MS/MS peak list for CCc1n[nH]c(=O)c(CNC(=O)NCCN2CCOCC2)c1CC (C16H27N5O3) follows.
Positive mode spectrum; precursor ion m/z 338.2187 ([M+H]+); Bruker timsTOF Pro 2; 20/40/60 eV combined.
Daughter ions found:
Peak m/z|int %
182.129|100
157.098|93
165.103|64
114.092|38
338.219|26
137.108|23
251.150|8
131.119|6
109.077|6
70.066|5
113.072|4
87.056|4
